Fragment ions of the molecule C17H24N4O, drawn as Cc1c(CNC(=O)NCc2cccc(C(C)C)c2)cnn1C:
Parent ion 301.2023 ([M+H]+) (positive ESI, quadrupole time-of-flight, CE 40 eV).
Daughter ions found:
big peaks	109.0765 [C6H9N2+]
mid-size peaks	97.0766 [C5H9N2+], 133.1016 [C10H13+], 152.0824 [C7H10N3O+]
